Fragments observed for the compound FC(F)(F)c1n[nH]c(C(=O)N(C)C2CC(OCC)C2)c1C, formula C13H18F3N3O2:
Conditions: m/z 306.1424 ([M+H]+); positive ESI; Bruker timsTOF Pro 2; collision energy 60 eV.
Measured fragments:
intense [30-100%]: 75.005, 101.021, 129.016, 157.022, 177.028 [C6H4F3N2O+]
moderate [5-30%]: 84.082 [C5H10N+]
faint [0-5%]: 79.030
Ion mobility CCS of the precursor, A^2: 165.2
